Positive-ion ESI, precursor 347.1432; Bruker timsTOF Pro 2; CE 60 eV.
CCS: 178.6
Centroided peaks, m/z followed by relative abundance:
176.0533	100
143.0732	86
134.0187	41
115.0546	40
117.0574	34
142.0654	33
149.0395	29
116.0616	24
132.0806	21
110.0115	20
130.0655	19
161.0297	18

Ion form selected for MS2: [M+H]+
Molecular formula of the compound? C18H22N2O3S
Fragment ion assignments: 176.0533 C10H10NS+; 161.0297 C9H7NS+
Determine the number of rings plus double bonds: 9
Structural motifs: ester; amide; methoxy; piperidine; thiophene
Top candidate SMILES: c1(C)sc(-n2cccc2)c(C(=O)N2CCC(C(=O)OC)CC2)c1C
